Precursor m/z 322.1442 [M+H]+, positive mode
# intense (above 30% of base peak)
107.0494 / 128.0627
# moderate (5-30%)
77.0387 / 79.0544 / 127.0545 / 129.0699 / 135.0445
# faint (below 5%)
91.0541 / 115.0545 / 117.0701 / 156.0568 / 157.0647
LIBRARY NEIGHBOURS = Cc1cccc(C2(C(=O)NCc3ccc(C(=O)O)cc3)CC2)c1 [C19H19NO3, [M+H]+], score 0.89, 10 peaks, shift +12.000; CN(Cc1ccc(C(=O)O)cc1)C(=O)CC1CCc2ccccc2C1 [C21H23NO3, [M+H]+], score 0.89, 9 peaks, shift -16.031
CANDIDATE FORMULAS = C11H21FN5O3P (+1.0 ppm), C20H19NO3 (+1.3 ppm), C15H25F2NS2 (-8.5 ppm), C11H22F3NO6 (-9.3 ppm); 39 CHNOPSFCl formulas within 10 ppm
FORMULA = C20H19NO3
SMILES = CN(Cc1ccc(C(=O)O)cc1)C(=O)C1C2Cc3ccccc3C21
INSTRUMENT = Bruker timsTOF Pro 2
COLLISION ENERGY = 60 eV
CCS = 177.3
